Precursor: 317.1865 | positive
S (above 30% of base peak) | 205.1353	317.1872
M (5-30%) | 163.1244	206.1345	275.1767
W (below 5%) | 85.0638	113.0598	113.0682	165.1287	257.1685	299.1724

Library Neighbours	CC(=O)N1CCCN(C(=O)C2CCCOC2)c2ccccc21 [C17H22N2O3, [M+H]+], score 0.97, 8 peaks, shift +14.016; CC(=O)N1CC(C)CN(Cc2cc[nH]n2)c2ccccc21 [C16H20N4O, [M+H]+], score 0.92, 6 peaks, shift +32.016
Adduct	[M+H]+
Formula	C18H24N2O3
Smiles	CC(=O)N1CC(C)CN(C(=O)C2CCCOC2)c2ccccc21
Instrument	Bruker timsTOF Pro 2
Collision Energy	20 eV
Ccs	168.6
